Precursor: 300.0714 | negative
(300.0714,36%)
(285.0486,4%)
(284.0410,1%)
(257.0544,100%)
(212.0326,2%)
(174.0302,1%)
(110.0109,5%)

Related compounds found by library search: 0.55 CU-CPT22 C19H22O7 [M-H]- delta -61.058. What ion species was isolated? [M-H]-. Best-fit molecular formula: C11H10F3N5O2. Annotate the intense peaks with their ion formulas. 285.0486 C10H6F3N5O2-; 110.0109 C2N5O-. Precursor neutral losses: CH3 (a methyl radical) to 285.0486. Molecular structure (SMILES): COC(C(=O)Nc1nn[nH]n1)c1ccccc1C(F)(F)F. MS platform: Orbitrap ID-X. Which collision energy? NCE 20.
